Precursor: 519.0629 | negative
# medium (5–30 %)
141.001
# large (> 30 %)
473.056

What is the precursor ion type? [M+HCOO]-. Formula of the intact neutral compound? C22H19ClN2O6S. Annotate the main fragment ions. 473.056 C22H18ClN2O6S-; 141.001 C6H5O2S-. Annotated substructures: amide; methoxy; aniline nitrogen; sulfonamide; benzene ring; aryl chloride. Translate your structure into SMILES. COc1ccc(Cl)cc1N(CC(=O)Nc1ccc2c(c1)OCO2)S(=O)(=O)c1ccccc1. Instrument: Orbitrap ID-X. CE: 15% (normalized).
